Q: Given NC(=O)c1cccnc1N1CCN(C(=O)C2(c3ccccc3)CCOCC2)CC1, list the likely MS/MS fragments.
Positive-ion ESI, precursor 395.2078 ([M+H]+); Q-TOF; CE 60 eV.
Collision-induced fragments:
# major (over 30%)
91.055 [C7H7+], 103.055 [C8H7+], 105.071 [C8H9+], 117.071 [C9H9+], 131.086 [C10H11+]
# moderate (5 to 30%)
115.055 [C9H7+], 128.063 [C10H8+], 143.086 [C11H11+]
Collision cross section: 194.2
